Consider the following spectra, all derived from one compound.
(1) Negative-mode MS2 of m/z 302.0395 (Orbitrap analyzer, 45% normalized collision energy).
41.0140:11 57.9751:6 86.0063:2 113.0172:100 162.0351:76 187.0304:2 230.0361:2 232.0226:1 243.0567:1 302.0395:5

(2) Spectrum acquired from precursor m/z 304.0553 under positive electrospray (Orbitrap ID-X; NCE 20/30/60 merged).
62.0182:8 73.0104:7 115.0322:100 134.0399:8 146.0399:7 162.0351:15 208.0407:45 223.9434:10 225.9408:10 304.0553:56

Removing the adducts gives 303.0468 from 302.0395 as [M-H]-; 303.0480 from 304.0553 as [M+H]+.
{"formula": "C14H10FN3O2S", "smiles": "Cc1cnc(NC(=O)c2c[nH]c3c(F)cccc3c2=O)s1"}
